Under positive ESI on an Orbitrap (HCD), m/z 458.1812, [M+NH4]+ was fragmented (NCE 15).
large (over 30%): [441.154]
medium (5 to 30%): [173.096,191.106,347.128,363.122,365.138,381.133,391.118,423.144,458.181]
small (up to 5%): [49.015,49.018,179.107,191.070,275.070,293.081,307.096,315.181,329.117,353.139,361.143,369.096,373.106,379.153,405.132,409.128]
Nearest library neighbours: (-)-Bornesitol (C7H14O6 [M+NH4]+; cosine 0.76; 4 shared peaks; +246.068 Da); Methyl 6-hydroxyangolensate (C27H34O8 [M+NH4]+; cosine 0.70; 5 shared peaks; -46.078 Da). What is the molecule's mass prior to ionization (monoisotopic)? 440.1471. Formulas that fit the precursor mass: C24H24O8 (+0.6 ppm), C12H31Cl2N6O5P (+0.7 ppm), C25H28O3S2 (-1.4 ppm), C15H29ClF4N4S2 (+3.5 ppm), C19H33ClO5S2 (+3.6 ppm); 129 CHNOPSFCl formulas within 5 ppm. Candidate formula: C24H24O8. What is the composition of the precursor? C24H28NO8+. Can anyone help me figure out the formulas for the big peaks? 441.154 C24H25O8+, 423.144 C24H23O7+, 363.122 C22H19O5+. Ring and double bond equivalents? 13. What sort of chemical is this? Fatty Acyls / Fatty acid esters. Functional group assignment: ester; lactone; phenol; methoxy; benzene ring; epoxide. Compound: Butyrolactone III. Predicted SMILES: C1(C)(C)OC1Cc1cc(CC2(C(=O)OC)OC(=O)C(O)=C2c2ccc(O)cc2)ccc1O.
